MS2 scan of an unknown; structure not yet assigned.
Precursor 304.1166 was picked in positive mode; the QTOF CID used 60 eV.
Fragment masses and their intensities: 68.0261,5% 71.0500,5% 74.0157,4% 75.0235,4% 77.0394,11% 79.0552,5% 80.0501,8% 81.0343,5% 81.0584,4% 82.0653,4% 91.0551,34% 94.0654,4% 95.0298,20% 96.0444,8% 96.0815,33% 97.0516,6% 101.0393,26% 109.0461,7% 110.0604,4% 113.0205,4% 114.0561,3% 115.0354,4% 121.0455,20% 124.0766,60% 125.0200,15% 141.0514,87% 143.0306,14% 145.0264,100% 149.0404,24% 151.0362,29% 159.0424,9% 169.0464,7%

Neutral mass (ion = [M+H]+): 304.1166 - 1.0073 = 303.1093 Da.
Taking C14H16F3NO3 from the 42 candidates at 10 ppm (+3.6 ppm error, RDBE 6).
So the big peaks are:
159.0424 C8H6F3+, loss of C6H11NO3
145.0264 C7H4F3+, loss of C7H13NO3
143.0306 C7H5F2O+, loss of C7H12FNO2
141.0514 C8H7F2+, loss of C6H10FNO3
125.0200 C7H3F2+, loss of C7H14FNO3
96.0815 C6H10N+, loss of C8H7F3O3
96.0444 C5H6NO+, loss of C9H11F3O2
Annotation: O=C(NCCOc1cccc(C(F)(F)F)c1)C1(O)CCC1, C14H16F3NO3
